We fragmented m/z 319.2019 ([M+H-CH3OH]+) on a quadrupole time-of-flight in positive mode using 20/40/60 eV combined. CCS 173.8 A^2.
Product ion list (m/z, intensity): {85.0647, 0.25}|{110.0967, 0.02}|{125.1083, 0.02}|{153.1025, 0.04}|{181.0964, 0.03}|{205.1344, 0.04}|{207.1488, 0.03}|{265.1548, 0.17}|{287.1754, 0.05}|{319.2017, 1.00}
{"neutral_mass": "350.2206", "precursor_ion": "C18H27N2O3+", "fragments": "287.1754 C17H23N2O2+; 265.1548 C14H21N2O3+; 207.1488 C12H19N2O+; 205.1344 C12H17N2O+; 153.1025 C8H13N2O+; 85.0647 C5H9O+", "neutral_losses": "CH4O (methanol) to 287.1754", "formula": "C19H30N2O4", "rdbe": "6", "groups": "amide, methoxy, piperidine, pyrrolidine", "smiles": "COC(C(=O)N1CC2CCCN(C(=O)C(OC)C3CC3)C2C1)C1CC1"}
